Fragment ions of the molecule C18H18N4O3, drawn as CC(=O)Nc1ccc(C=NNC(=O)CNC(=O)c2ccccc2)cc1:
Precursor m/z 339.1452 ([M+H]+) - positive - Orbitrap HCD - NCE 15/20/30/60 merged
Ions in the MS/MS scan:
{178.0970 (100.0) 105.0330 (70.6) 162.0545 (16.5) 122.0232 (10.7) 134.0596 (10.5) 136.0865 (10.0) 119.0600 (9.7) 95.0487 (7.8) 297.0981 (6.2) 176.0816 (4.8) 94.0647 (4.0) 339.1442 (3.9) 137.0705 (3.7) 159.0548 (3.6) 164.0704 (2.4) 120.0440 (2.3) 131.0600 (2.0)}
